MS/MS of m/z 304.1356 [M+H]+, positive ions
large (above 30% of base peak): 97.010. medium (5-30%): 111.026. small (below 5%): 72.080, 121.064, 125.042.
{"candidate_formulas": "C14H19F2NO4 (+0.4 ppm), C11H24Cl2FN3O (+0.9 ppm), C17H21NO2S (-3.2 ppm), C8H20F2N5O3P (+3.8 ppm), C17H18FNO3 (+4.1 ppm); 18 CHNOPSFCl formulas within 5 ppm", "formula": "C17H21NO2S", "groups": "amide; benzene ring; thiophene", "smiles": "CCCN(Cc1ccsc1)C(=O)C(C)Oc1ccccc1", "instrument": "Orbitrap ID-X", "collision_energy": "NCE 60%"}
